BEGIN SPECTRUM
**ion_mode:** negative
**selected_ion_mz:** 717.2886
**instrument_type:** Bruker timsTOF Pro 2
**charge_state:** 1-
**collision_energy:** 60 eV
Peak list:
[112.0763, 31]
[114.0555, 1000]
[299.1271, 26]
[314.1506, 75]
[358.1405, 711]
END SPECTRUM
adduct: [2M-H]-
neutral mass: 359.1481
formula: C18H21N3O5
fragments: 358.1405 C18H20N3O5-; 314.1506 C17H20N3O3-; 114.0555 C5H8NO2-
groups: carboxylic acid, amide, methoxy, benzene ring, pyrrolidine
smiles: COc1ccc(-c2noc(CCCC(=O)N3CCC(C(=O)O)C3)n2)cc1
